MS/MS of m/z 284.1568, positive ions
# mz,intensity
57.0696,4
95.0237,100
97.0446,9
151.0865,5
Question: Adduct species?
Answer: [M+H]+
Question: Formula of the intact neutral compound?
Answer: C14H19F2N3O
Question: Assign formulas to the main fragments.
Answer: 151.0865 C8H11N2O+, 97.0446 C6H6F+, 95.0237 C4H3N2O+, 57.0696 C4H9+
Question: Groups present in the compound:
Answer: amide, pyrazole
Question: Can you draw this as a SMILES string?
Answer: CC(C)Cn1cc(C(=O)N2CC3(C2)CC(F)(F)C3)cn1
Question: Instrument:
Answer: Orbitrap ID-X
Question: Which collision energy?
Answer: NCE 60
